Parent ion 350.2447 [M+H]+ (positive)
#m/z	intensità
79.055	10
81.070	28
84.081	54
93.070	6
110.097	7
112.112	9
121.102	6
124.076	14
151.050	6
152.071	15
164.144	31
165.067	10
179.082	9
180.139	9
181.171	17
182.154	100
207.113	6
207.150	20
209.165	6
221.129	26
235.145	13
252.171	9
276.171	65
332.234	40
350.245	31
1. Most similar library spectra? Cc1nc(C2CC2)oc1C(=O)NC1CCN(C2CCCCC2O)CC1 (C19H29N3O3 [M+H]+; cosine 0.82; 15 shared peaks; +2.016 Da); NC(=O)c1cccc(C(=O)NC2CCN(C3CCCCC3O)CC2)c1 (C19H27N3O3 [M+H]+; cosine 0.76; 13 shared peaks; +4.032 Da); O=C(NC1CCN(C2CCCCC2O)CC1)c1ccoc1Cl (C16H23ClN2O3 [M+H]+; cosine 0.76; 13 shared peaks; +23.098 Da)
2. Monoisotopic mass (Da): 349.2365
3. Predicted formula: C19H31N3O3
4. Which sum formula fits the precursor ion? C19H32N3O3+
5. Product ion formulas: 332.234 C19H30N3O2+; 276.171 C15H22N3O2+; 182.154 C11H20NO+; 164.144 C11H18N+; 84.081 C5H10N+
6. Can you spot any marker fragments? 84.081 = tetrahydropyridinium (piperidine type)
7. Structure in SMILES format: CCC(C)c1cc(C(=O)NC2CCN(C3CCCCC3O)CC2)on1
8. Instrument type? Bruker timsTOF Pro 2
9. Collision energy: 40 eV
10. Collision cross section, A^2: 194.0
